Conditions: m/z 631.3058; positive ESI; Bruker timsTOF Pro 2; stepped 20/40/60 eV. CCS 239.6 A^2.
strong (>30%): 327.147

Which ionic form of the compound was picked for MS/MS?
[2M+Na]+
Write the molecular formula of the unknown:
C20H20N2O
Fragmentation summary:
327.147 C20H20N2NaO+
